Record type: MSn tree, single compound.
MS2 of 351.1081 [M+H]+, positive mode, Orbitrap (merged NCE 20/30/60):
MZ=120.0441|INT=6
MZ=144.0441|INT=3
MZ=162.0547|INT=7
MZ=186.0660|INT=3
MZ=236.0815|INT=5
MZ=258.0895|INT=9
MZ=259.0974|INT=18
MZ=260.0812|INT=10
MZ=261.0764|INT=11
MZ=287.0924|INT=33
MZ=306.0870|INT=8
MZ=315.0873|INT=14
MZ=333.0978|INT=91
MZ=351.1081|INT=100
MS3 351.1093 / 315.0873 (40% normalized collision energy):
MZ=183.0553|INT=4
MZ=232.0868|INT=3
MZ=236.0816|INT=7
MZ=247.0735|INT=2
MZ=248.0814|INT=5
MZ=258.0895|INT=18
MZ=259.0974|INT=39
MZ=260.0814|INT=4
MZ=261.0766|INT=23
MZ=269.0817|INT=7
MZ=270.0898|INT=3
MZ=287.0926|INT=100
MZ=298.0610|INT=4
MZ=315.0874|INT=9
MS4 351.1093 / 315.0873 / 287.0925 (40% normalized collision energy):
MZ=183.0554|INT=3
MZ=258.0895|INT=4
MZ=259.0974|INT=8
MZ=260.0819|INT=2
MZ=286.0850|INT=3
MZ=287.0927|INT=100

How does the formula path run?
C18H15N4O4+, minus H4O2 gives C18H11N4O2+, minus CO gives C17H11N4O+
FORMULA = C18H14N4O4
CLASS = Benzenoids > Benzene and substituted derivatives > Benzoic acids and derivatives
SMILES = O=C(O)c1cccc(Nc2nccc(Nc3ccccc3C(=O)O)n2)c1
NAME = Bisanilinopyrimidine, 3q
